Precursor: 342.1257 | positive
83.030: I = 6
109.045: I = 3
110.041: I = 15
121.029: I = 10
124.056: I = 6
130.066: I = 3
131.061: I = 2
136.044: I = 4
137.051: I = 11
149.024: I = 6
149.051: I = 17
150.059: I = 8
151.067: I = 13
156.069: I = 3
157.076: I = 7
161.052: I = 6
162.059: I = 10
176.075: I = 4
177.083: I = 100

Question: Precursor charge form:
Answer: [M+H]+
Question: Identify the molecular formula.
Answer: C18H16FN3O3
Question: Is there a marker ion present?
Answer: 109.045 = fluorobenzyl
Question: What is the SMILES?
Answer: Cn1c(CCNC(=O)c2cccc(C(=O)O)c2)nc2c(F)cccc21
Question: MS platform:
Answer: Bruker timsTOF Pro 2
Question: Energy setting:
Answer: 60 eV
Question: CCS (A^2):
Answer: 181.3
